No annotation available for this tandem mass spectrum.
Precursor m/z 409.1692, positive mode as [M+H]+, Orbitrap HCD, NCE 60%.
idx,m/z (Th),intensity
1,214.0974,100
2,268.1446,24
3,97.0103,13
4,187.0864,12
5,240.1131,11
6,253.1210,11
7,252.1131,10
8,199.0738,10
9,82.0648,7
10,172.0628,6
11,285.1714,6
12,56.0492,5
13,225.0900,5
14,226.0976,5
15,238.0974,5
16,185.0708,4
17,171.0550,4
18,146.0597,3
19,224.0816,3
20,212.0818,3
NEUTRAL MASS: 408.1620
PRECURSOR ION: C22H25N4O2S+
FRAGMENTS: 268.1446 C16H18N3O+; 214.0974 C12H12N3O+; 97.0103 C5H5S+
FORMULA: C22H24N4O2S
RDBE: 13
GROUPS: amide, methoxy, aniline nitrogen, benzene ring, piperidine, thiophene
SMILES: COc1ccccc1-c1ccc(N2CCC(NC(=O)Cc3ccsc3)CC2)nn1
